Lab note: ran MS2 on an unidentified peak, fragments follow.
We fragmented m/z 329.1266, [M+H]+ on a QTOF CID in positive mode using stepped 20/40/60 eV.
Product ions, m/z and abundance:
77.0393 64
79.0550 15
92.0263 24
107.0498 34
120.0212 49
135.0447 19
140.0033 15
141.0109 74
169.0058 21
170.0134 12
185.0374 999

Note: [M+H]+ assumed; M = 329.1266 - 1.0073 = 328.1193 Da.
Taking C15H21ClN2O4 from the 59 candidates at 10 ppm (+1.0 ppm error, RDBE 6).
Can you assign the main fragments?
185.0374 C9H10ClO2+, loss of C6H12N2O2
141.0109 C7H6ClO+, loss of C8H16N2O3
107.0498 C7H7O+, loss of C8H15ClN2O3; hydroxybenzyl
77.0393 C6H5+, loss of C9H17ClN2O4; phenyl
Likely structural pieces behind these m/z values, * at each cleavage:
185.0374 *Cc1cc(Cl)c(OC)c(OC)c1
The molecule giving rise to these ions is COc1cc(CN2CCOC(C)C2C(N)=O)cc(Cl)c1OC (C15H21ClN2O4).
